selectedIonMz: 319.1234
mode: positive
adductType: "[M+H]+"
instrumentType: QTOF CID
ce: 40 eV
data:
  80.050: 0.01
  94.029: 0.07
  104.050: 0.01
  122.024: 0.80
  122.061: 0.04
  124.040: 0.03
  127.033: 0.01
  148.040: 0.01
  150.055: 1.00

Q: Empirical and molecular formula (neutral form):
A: C15H18N4O2S
Q: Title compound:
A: 2-ethoxy-N-{5-methyl-4H,5H,6H,7H-[1,3]thiazolo[5,4-c]pyridin-2-yl}pyridine-3-carboxamide
Q: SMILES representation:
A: c1cnc(OCC)c(C(=O)Nc2nc3c(s2)CN(C)CC3)c1
